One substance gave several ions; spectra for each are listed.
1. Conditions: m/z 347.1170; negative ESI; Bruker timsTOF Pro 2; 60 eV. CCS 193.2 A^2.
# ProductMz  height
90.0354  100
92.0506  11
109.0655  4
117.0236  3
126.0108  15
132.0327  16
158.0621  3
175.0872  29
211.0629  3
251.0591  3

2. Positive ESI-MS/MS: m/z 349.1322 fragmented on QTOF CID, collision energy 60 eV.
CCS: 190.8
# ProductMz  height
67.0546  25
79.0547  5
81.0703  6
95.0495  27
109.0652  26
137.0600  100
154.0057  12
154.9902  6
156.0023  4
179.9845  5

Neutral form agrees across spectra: 348.1243 from 347.1170 as [M-H]-, 348.1249 from 349.1322 as [M+H]+.
formula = C18H21ClN2O3
fragments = from the [M-H]- precursor, 175.0872 C10H11N2O-, 132.0327 C7H4N2O-, 126.0108 C6H5ClN-, 92.0506 C6H6N-, 90.0354 C6H4N-
smiles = c1(C)oc(C)c(C)c1C(=O)Nc1ccc(C(=O)NCCC)c(Cl)c1
